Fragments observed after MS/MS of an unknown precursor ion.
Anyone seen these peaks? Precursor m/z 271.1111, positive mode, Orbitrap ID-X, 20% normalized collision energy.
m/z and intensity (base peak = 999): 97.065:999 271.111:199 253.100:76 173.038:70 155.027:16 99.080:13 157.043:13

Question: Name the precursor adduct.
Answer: [M+H]+
Question: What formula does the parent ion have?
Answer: C12H19N2O3S+
Question: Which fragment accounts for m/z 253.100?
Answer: C12H17N2O2S+
Question: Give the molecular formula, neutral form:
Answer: C12H18N2O3S
Question: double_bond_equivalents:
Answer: 5
Question: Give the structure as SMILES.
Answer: CC(O)c1ncc(C(=O)NC2(C)CCOCC2)s1
